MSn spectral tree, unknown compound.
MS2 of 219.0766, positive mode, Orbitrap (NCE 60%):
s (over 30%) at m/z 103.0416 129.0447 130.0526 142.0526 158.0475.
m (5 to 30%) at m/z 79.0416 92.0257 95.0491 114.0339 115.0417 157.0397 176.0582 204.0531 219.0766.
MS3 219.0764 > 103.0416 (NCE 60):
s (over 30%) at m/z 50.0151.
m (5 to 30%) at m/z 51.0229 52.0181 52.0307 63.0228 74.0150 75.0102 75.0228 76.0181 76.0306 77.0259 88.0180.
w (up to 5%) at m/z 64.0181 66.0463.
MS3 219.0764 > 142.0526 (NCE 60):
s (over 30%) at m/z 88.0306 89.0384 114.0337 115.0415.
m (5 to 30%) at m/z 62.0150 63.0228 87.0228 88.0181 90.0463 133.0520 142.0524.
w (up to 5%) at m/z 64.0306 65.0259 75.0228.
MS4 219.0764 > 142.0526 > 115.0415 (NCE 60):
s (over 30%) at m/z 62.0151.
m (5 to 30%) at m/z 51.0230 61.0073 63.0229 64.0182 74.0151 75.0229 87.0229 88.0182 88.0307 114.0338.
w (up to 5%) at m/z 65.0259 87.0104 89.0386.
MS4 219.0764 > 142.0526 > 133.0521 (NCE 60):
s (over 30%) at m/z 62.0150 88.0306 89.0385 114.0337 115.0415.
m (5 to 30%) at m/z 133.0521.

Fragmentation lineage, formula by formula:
C11H11N2O3+ -(C2H5O3)-> C9H6N2+ -(CHN)-> C8H5N+
Question: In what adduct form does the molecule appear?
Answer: [M+H]+
Question: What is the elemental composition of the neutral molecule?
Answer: C11H10N2O3
Question: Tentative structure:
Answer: c1ccc(OC)cc1-n1ccc(C(=O)O)n1
